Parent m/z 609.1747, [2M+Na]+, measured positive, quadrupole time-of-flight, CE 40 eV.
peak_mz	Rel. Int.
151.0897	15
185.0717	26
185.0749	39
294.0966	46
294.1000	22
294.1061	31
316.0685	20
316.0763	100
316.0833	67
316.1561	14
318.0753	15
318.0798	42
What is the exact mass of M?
293.0931
Which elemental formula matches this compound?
C14H16ClN3O2
Functional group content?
amide, phenol, benzene ring, pyrazole, aryl chloride
SMILES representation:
Cc1c(C(=O)Nc2ccc(O)c(Cl)c2)cnn1C(C)C
